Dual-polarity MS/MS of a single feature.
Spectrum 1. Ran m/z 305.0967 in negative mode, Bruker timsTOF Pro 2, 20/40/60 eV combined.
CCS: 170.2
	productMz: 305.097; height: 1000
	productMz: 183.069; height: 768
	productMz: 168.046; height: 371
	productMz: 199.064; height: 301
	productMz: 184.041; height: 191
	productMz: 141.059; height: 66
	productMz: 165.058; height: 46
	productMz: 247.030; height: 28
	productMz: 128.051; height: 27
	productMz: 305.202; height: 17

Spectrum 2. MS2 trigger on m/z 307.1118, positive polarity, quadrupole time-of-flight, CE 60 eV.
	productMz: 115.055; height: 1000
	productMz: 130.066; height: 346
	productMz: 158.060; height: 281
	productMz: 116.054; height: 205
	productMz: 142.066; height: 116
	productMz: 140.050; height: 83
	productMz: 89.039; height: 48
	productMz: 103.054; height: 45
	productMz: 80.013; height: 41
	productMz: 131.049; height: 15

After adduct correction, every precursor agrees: 306.1040 from 305.0967 as [M-H]-; 306.1045 from 307.1118 as [M+H]+.
- Formula: C15H18N2O3S
- Major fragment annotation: from the [M+H]+ precursor, 142.066 C10H8N+, 140.050 C10H6N+
- Structure, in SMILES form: CCN(C)S(=O)(=O)c1ccc(NC(C)=O)c2ccccc12
